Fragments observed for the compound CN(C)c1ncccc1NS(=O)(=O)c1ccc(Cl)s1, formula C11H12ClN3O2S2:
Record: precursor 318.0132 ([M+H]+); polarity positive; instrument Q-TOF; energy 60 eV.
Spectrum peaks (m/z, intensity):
```
• 80.050 → 21 [C5H6N+]
• 81.057 → 11
• 93.045 → 6 [C5H5N2+]
• 94.053 → 8 [C5H6N2+]
• 107.061 → 14 [C6H7N2+]
• 108.069 → 100 [C6H8N2+]
• 122.072 → 10 [C6H8N3+]
```
Collision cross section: 164.3
